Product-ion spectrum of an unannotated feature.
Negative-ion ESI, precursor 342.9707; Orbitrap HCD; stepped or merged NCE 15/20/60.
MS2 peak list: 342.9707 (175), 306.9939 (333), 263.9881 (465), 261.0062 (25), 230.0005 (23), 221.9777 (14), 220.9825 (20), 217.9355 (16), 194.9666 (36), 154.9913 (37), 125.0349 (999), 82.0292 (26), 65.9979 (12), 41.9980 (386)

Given [M-H]-, one obtains M = 342.9707 + 1.0073 = 343.9780 Da.
Formula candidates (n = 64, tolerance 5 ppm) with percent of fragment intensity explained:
C10H6FN4O5PS -0.2 ppm, 86%
C11H6ClFN4O4S -0.7 ppm, 99%
C12H10ClN2O4PS -2.2 ppm, 99%
C13H10Cl2N2O3S -2.7 ppm, 99%
Equal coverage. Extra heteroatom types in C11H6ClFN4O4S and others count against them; C13H10Cl2N2O3S stands (-2.7 ppm, RDBE 9).
Fragment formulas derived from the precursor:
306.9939 C13H8ClN2O3S-, loss of hydrogen chloride (ClH)
194.9666 C9H4ClOS-, loss of C4H5ClN2O2
125.0349 C5H5N2O2-, loss of C8H4Cl2OS
41.9980 CNO-, loss of C12H9Cl2NO2S; cyanate
Matched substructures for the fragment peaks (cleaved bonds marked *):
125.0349 *Cc1cc(=O)[nH]c(=O)[nH]1
The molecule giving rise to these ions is O=C(CSCc1cc(=O)[nH]c(=O)[nH]1)c1ccc(Cl)cc1Cl (C13H10Cl2N2O3S).
